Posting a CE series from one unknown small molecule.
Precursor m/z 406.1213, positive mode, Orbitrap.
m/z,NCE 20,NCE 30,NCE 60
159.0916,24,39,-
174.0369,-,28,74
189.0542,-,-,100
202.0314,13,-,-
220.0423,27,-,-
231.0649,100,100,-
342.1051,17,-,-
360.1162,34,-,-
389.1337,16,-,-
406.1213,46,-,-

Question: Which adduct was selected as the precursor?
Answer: [M+H]+
Question: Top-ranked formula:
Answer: C22H19N3O3S
Question: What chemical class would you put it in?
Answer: Organic acids and derivatives / Carboxylic acids and derivatives
Question: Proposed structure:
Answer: O=C(Cc1csc(-c2ccccc2)n1)NC(Cc1c[nH]c2ccccc12)C(=O)O
